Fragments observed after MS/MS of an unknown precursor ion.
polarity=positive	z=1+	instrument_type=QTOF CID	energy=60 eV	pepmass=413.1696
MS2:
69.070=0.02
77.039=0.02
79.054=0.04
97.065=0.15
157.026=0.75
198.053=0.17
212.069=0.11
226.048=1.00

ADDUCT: [M+H]+
FORMULA: C20H23F3N2O4
SMILES: O(CC)C(=O)C1(CNC(=O)c2cc3cc(C(F)(F)F)ccc3n2C)CCCOC1
